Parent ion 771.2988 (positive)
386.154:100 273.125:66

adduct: [2M+H]+
neutral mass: 385.1460
formula: C20H23N3O3S
groups: amide; lactam; benzene ring; thiophene
smiles: CCN(CC(=O)NCc1cccs1)C(=O)c1ccc(N2CCCC2=O)cc1
instrument: Bruker timsTOF Pro 2
collision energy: 20 eV
ccs: 270.9
